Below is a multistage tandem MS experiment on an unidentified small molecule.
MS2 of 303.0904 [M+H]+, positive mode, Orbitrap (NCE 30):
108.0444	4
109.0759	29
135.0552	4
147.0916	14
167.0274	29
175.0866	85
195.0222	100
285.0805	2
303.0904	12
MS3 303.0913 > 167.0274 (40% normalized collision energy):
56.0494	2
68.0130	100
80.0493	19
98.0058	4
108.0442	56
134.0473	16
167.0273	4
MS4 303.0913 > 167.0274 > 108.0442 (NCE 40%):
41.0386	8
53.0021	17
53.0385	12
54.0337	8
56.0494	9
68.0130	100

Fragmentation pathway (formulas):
C14H15N4O2S+ -(C7H8N2O)-> C7H7N2OS+ -(CHNS)-> C6H6NO+
What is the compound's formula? C14H14N4O2S. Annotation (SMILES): Cc1ccnc(NC(=O)CC2CSc3nccc(=O)n32)c1.
